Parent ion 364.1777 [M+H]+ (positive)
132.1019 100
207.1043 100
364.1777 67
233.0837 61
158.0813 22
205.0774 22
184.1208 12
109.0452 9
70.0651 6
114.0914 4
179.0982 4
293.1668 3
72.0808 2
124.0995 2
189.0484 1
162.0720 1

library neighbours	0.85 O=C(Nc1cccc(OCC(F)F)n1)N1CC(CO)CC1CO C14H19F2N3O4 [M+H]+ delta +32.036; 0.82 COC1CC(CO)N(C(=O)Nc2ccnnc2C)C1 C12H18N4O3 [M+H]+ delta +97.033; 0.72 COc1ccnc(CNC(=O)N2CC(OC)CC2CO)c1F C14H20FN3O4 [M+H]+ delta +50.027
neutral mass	363.1707
formula	C17H22FN5O3
fragments	233.0837 C11H10FN4O+, 207.1043 C10H12FN4+, 132.1019 C6H14NO2+
smiles	Cc1c(NC(=O)N2CC(C)OC(CO)C2)nnn1Cc1cccc(F)c1
instrument	Orbitrap ID-X
collision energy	NCE 20%
